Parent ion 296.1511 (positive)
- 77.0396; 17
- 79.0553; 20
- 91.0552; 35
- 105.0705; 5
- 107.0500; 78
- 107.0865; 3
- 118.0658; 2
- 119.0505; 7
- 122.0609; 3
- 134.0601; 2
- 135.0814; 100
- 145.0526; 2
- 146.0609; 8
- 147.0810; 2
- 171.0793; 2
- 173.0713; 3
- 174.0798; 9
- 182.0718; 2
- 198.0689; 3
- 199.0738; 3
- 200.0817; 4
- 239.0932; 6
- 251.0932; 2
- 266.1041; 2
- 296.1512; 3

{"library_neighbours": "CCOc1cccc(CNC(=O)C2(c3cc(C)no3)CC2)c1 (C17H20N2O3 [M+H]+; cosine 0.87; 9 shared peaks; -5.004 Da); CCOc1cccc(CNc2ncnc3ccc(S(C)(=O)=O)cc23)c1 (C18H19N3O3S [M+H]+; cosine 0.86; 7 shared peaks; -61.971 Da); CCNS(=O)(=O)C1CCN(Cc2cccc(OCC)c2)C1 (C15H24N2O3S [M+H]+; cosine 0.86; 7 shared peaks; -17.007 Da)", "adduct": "[M+H]+", "neutral_mass": "295.1433", "formula": "C16H17N5O", "fragments": "135.0814 C9H11O+, 107.0500 C7H7O+, 91.0552 C7H7+", "groups": "benzene ring, pyrazole", "smiles": "CCOc1cccc(CNc2cncc(-n3cccn3)n2)c1", "instrument": "Bruker timsTOF Pro 2", "collision_energy": "40 eV", "ccs": "177.0"}
